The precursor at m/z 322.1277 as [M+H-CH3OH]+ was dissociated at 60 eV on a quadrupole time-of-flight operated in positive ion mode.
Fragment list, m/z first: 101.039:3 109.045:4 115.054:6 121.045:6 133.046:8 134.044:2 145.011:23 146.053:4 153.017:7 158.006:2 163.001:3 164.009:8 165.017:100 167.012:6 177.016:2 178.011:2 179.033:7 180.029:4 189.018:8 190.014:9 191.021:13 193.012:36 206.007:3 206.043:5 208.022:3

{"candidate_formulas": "C18H24FNO3S (+1.5 ppm), C15H25F2NO4S (-1.7 ppm), C10H20FN7O6 (+2.1 ppm), C17H23NO7 (-2.3 ppm), C11H25ClN7O2P (-8.4 ppm); 55 CHNOPSFCl formulas within 10 ppm", "formula": "C18H24FNO3S", "diagnostic_ions": "109.045 = fluorobenzyl", "smiles": "COCc1c(C(=O)N(CCO)CC(C)(C)C)sc2cccc(F)c12"}
